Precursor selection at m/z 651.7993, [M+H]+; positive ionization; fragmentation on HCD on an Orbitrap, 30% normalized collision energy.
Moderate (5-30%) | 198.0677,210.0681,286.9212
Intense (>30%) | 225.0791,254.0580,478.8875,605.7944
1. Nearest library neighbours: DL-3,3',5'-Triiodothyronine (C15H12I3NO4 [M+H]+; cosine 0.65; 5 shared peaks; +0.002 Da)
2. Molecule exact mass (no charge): 650.7901
3. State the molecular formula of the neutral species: C15H12I3NO4
4. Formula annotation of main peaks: 605.7944 C14H11I3NO2+; 478.8875 C14H11I2NO2+; 286.9212 C9H4IO3+
5. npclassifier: Amino acids and Peptides > Small peptides
6. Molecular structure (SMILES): NC(Cc1cc(I)c(Oc2ccc(O)c(I)c2)c(I)c1)C(=O)O
7. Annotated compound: liothyronine
